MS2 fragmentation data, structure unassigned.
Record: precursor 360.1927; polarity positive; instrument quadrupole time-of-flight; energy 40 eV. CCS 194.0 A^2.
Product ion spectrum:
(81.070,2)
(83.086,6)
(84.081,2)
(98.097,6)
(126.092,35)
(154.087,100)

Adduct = [M+H]+
Formula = C19H25N3O4
Groups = lactam; methoxy; benzene ring
Smiles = COc1cc(-c2noc(CC3CCCCNC3=O)n2)ccc1OC(C)C
